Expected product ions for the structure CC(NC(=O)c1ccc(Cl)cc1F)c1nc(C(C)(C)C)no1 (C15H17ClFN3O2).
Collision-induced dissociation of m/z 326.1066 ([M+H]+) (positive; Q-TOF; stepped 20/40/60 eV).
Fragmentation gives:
large (30-100%):
156.9856 [C7H3ClFO+]
medium (5-30%):
128.9906 [C6H3ClF+] 200.0278 [C9H8ClFNO+] 326.1068 [C15H18ClFN3O2+]
small (0-5%):
108.9842 [C6H2Cl+] 228.0227 153.1025 [C8H13N2O+]
Ion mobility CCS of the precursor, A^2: 175.2
